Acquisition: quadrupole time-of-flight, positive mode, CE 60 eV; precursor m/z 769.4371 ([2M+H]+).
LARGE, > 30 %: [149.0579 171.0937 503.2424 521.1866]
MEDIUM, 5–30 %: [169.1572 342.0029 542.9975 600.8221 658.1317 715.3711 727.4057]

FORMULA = C21H28N4O3
GROUPS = amide; benzene ring; piperidine; pyrazole
SMILES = CCCn1cc(C(=O)NC2CCN(C(=O)c3ccc(OCC)cc3)CC2)cn1
